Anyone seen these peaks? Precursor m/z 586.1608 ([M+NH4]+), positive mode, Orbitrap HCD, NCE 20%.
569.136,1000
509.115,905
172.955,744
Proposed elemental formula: C28H26Cl2N4O5
Propose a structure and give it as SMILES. COC(=O)C(Cc1ccc(-n2c(=O)c3cc(N(C)C)ccc3n(C)c2=O)cc1)NC(=O)c1c(Cl)cccc1Cl
State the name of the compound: Carotegrast methyl
